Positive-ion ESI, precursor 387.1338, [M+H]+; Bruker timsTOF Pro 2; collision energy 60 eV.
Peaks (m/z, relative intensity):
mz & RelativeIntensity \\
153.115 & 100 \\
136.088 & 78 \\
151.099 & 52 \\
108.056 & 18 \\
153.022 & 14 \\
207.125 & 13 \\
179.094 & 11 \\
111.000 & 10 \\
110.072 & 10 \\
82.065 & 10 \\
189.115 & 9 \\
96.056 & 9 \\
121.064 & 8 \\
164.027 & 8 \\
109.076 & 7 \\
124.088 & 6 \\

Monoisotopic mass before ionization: 386.1258. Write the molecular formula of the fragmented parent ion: C18H20ClN6O2+. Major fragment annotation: 153.115 C7H13N4+, 153.022 C7H6ClN2+, 151.099 C7H11N4+, 111.000 C6H4Cl+, 108.056 C5H6N3+. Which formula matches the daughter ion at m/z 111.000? C6H4Cl+. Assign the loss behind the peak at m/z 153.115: C11H7ClN2O2. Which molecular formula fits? C18H19ClN6O2. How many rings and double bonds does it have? 12. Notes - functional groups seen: amide; benzene ring; piperidine; aryl chloride. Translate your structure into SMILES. O=C(CCc1nc(-c2ccc(Cl)cc2)no1)N1CCC(c2nnc[nH]2)CC1.
